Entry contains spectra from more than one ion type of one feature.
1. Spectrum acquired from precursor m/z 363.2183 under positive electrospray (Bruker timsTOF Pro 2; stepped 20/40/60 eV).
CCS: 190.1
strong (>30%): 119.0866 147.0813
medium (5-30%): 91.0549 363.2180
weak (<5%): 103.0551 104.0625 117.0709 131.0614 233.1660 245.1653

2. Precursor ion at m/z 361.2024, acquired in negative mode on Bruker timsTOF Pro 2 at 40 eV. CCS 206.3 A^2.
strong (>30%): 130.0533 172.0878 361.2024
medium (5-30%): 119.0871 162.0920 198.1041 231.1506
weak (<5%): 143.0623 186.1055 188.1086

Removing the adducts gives 362.2110 from 363.2183 as [M+H]+, 362.2097 from 361.2024 as [M-H]-.
{"formula": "C22H26N4O", "fragments": "from the [M+H]+ precursor, 147.0813 C10H11O+; 119.0866 C9H11+", "name": "2-{[4-(2,4,6-trimethylbenzoyl)piperazin-1-yl]methyl}-1H-1,3-benzodiazole", "smiles": "N1(Cc2nc3ccccc3[nH]2)CCN(C(=O)c2c(C)cc(C)cc2C)CC1"}
